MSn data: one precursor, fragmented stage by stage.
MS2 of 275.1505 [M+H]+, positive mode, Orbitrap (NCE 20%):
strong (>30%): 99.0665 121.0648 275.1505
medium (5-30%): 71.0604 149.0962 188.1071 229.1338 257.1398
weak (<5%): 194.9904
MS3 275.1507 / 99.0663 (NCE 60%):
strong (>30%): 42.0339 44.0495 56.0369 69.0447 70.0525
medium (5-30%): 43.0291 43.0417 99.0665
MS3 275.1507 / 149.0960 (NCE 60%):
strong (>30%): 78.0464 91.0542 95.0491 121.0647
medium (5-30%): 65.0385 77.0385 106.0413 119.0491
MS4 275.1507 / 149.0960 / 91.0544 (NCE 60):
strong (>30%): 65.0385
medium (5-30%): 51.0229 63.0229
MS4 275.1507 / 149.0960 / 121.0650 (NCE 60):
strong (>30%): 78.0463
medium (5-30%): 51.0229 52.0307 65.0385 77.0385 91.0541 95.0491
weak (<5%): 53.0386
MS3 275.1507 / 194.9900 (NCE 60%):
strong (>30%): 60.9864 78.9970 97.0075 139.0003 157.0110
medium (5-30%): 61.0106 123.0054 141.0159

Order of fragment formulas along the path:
C14H19N4O2+, minus C11H12O2 gives C3H7N4+
C14H19N4O2+, minus C4H6N4O gives C10H13O+, minus C3H6O gives C7H7+
C14H19N4O2+, minus C4H6N4O gives C10H13O+, minus C2H4 gives C8H9O+
1. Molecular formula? C14H18N4O2
2. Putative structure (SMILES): COc1ccc(CC(C)C(=O)Nc2cn(C)nn2)cc1
